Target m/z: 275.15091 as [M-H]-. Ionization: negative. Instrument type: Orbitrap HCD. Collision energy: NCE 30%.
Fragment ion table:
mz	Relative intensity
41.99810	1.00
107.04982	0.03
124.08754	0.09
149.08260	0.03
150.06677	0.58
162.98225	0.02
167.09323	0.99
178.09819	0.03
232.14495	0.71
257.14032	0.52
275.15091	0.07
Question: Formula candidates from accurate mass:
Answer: C9H21ClN8 (+1.5 ppm), C14H20N4O2 (-1.6 ppm), C13H24O6 (+3.3 ppm); 5 CHNOPSFCl formulas within 5 ppm
Question: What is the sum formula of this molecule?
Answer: C14H20N4O2
Question: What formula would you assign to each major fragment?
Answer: 257.14032 C14H17N4O-; 232.14495 C13H18N3O-; 178.09819 C9H12N3O-; 167.09323 C7H11N4O-; 150.06677 C7H8N3O-; 149.08260 C7H9N4-; 124.08754 C6H10N3-; 41.99810 CNO-
Question: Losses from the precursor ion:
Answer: H2O (water) to 257.14032, CHNO (isocyanic acid) to 232.14495
Question: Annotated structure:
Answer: CC#CCCCC(=O)Nc1c(C(N)=O)n[nH]c1C(C)C
